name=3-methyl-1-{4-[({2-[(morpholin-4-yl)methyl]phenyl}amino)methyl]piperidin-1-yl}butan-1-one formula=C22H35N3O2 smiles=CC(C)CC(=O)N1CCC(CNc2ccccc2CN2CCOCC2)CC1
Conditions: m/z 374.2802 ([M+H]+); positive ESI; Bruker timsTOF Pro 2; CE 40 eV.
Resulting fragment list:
287.2117 21
203.1545 11
186.1279 46
152.1439 6
96.0812 100
85.0655 2
